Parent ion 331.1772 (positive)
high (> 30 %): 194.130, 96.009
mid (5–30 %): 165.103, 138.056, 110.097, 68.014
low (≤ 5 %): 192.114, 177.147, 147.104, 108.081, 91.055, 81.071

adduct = [M+H]+
formula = C17H22N4O3
smiles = Cc1noc(C23CCCC2CN(C(=O)c2conc2C(C)C)C3)n1
instrument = Bruker timsTOF Pro 2
collision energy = 40 eV
ccs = 174.1
